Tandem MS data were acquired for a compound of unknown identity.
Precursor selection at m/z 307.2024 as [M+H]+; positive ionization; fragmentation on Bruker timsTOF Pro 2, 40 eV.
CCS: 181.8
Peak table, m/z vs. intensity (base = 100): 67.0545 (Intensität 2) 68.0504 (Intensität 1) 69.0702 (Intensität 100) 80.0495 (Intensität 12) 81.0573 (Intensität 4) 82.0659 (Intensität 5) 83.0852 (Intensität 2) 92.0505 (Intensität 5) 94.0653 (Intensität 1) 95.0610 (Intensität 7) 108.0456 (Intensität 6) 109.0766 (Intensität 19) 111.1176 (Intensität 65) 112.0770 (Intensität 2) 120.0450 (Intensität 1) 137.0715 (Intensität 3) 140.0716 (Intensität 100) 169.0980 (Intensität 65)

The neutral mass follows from [M+H]+ as 307.2024 - 1.0073 = 306.1951 Da.
10 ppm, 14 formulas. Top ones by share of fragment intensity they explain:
C10H26N8OS +0.3 ppm, 96%
C17H26N2O3 +2.6 ppm, 100%
C11H27N6O2P +5.9 ppm, 96%
C10H23FN8O2 +7.6 ppm, 96%
C17H26N2O3 explains the most fragment signal, so it is taken as the formula (+2.6 ppm, 6 rings plus double bonds).
Peak-by-peak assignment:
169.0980 C8H13N2O2+, loss of C9H14O
140.0716 C7H10NO2+, loss of C10H17NO
111.1176 C8H15+, loss of C9H12N2O3
109.0766 C6H9N2+, loss of C11H18O3
69.0702 C5H9+, loss of C12H18N2O3
What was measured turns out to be COCc1cc(C2CN(C(=O)C3CCCC(C)(C)C3)C2)no1, i.e. C17H26N2O3.
